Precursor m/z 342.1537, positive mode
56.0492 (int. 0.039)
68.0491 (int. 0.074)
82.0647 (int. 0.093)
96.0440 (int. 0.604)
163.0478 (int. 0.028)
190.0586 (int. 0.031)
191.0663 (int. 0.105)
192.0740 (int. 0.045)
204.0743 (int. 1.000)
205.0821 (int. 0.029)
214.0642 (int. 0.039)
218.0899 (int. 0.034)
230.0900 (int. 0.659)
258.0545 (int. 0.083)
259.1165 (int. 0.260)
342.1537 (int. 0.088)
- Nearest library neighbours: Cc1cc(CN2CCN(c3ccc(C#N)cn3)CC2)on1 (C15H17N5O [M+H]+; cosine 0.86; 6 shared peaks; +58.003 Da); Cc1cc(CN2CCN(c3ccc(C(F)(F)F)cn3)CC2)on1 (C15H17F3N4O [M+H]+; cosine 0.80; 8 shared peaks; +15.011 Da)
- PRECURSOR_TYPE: [M+H]+
- Formula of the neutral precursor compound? C15H18F3N5O
- Note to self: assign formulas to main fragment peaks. 230.0900 C10H11F3N3+; 204.0743 C8H9F3N3+; 96.0440 C5H6NO+
- Canonical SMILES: Cc1cc(CN2CCN(c3cc(C(F)(F)F)nc(C)n3)CC2)on1
- Instrument: Orbitrap ID-X
- Energy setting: NCE 45%
